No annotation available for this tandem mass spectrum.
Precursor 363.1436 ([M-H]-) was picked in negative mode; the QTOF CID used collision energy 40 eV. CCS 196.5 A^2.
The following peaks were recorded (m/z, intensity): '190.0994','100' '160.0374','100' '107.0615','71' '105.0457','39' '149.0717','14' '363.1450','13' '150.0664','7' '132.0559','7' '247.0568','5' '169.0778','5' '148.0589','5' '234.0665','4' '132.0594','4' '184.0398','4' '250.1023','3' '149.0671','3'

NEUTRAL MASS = 364.1511
PRECURSOR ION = C18H18F3N4O-
FRAGMENTS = 234.0665 C14H8N3O-; 190.0994 C10H12N3O-; 160.0374 C7H5F3N-; 150.0664 C7H8N3O-; 149.0717 C8H9N2O-; 132.0559 C7H6N3-; 107.0615 C6H7N2-; 105.0457 C6H5N2-
FORMULA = C18H19F3N4O
RDBE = 10
GROUPS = amide, aniline nitrogen, benzene ring, pyrrolidine, pyrazole, trifluoromethyl
SMILES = O=C(NC1CCN(c2ccccc2C(F)(F)F)C1)c1n[nH]c2c1CCC2
NAME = N-{1-[2-(trifluoromethyl)phenyl]pyrrolidin-3-yl}-1H,4H,5H,6H-cyclopenta[c]pyrazole-3-carboxamide
